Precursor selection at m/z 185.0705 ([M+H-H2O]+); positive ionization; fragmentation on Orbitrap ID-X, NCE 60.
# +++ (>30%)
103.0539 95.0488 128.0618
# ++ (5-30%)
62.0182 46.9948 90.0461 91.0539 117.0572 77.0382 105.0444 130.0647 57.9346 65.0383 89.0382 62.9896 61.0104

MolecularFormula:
C11H10N2O2
Substructures:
carboxylic acid; benzene ring; pyrazole
Elucidated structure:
Cc1ccccc1-c1cc(C(=O)O)[nH]n1
